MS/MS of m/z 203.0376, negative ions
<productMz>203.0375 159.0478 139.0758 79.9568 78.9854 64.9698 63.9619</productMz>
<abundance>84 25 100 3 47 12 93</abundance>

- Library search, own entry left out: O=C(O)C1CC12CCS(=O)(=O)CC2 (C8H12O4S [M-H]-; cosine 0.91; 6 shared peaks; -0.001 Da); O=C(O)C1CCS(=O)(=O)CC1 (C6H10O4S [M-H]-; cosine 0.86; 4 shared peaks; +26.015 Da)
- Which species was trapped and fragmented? [M-H]-
- Which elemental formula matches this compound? C8H12O4S
- Ion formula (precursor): C8H11O4S-
- Major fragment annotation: 159.0478 C7H11O2S-; 139.0758 C8H11O2-; 78.9854 CH3O2S-; 64.9698 HO2S-; 63.9619 O2S-
- Deduced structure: O=C(O)C12CCC(C1)S(=O)(=O)CC2
- MS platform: Orbitrap ID-X
- Which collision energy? NCE 30%
